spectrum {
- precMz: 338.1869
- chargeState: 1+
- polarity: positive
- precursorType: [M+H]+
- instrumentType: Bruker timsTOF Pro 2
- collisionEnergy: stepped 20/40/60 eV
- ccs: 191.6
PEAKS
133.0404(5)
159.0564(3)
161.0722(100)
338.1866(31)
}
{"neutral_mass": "337.1790", "formula": "C20H23N3O2", "precursor_ion": "C20H24N3O2+", "fragments": "161.0722 C9H9N2O+, 133.0404 C7H5N2O+", "smiles": "c1cccc(C2CCN(C(=O)Nc3cnc4c(c3)CCC4)CCO2)c1"}
